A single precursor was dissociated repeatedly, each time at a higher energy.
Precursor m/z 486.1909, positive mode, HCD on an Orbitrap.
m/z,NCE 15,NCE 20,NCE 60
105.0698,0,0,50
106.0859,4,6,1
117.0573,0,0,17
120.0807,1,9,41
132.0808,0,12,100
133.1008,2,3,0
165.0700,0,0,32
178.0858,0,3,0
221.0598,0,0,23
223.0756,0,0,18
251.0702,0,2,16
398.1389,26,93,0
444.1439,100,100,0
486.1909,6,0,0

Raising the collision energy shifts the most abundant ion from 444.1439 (C26H22NO6+) to 132.0808 (C9H10N+).
Adduct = [M+H]+
Fragments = 444.1439 C26H22NO6+; 398.1389 C25H20NO4+; 251.0702 C16H11O3+; 223.0756 C15H11O2+; 221.0598 C15H9O2+; 132.0808 C9H10N+; 120.0807 C8H10N+; 117.0573 C8H7N+
Formula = C29H27NO6
Smiles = CC(C)OC(=O)C(Cc1ccccc1)NC(=O)COc1ccc2c(-c3ccccc3)cc(=O)oc2c1
Name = EiM07-30168
